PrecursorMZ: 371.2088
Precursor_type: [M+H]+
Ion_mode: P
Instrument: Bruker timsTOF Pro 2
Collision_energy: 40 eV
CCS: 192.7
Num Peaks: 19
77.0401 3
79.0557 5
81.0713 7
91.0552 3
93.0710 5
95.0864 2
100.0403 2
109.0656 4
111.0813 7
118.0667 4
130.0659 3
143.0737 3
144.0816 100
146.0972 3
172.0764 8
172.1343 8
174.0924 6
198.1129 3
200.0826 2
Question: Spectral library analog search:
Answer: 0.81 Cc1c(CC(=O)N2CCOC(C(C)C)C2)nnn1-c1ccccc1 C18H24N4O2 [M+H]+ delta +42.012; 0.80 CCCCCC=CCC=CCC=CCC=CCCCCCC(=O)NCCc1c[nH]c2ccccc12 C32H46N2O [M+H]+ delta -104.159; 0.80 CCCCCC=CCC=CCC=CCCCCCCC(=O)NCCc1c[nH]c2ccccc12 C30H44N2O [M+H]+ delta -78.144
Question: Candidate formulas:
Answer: C14H32Cl2N6O (+0.2 ppm), C20H26N4O3 (+2.8 ppm), C18H36Cl2O3 (-7.1 ppm), C20H29ClF2N2 (+7.5 ppm); 53 CHNOPSFCl formulas within 10 ppm
Question: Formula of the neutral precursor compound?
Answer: C20H26N4O3
Question: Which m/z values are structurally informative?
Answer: 77.0401 = phenyl
Question: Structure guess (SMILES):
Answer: Cc1c(CC(=O)N2CCOCC3(CCOCC3)C2)nnn1-c1ccccc1
